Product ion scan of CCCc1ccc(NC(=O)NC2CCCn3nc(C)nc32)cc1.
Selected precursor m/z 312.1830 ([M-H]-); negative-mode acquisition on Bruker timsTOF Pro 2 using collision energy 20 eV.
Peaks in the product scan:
mz 82.0403 abund 0.10 C3H4N3-; mz 134.0967 abund 1.00 C9H12N-; mz 149.0831 abund 0.06 C7H9N4-; mz 177.0780 abund 0.20 C8H9N4O-; mz 312.1872 abund 0.10
